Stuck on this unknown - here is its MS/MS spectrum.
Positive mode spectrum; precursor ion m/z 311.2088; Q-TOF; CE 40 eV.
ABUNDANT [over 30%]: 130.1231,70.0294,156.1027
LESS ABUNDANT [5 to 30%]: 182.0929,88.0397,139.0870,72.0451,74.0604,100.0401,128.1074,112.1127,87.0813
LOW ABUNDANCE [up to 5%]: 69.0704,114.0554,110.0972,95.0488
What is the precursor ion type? [M+H]+
Elemental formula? C15H26N4O3
2D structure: CCCC1CN(C(=O)NCc2noc(C(C)(C)C)n2)CCO1
